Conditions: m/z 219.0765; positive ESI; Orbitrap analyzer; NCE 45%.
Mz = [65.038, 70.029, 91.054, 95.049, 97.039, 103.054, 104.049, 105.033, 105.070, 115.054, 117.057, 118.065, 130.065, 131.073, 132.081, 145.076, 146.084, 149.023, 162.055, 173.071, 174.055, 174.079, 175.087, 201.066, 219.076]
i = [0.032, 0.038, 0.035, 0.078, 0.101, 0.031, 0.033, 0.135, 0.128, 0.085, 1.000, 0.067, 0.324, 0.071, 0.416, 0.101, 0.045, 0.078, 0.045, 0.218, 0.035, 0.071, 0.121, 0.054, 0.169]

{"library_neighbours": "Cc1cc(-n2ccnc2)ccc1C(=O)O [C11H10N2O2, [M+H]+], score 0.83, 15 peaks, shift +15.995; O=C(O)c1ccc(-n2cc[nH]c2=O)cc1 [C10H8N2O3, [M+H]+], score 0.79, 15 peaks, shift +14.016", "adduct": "[M+H]+", "neutral_mass": "218.0691", "candidate_formulas": "C11H10N2O3 (+0.4 ppm), C9H12F2N2S (+1.4 ppm), C8H14ClF3O (+3.2 ppm), C6H13F3N2OS (-3.9 ppm), C8H11FN2O4 (-4.9 ppm); 7 CHNOPSFCl formulas within 5 ppm", "formula": "C11H10N2O3", "neutral_losses": "CO2 (carbon dioxide) to 175.087; CH2O2 (formic acid (or H2O + CO)) to 173.071", "smiles": "Cc1c[nH]c(=O)n1-c1ccc(C(=O)O)cc1"}
